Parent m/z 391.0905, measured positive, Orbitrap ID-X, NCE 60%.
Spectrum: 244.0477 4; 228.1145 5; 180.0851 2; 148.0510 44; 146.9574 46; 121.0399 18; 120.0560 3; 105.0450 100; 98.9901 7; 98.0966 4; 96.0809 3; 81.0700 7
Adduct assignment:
[M+H]+
Molecular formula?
C17H18N4O3S2
Candidate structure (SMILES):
O=S(=O)(NC1(c2nc(-c3cccnc3)no2)CCCCC1)c1cccs1
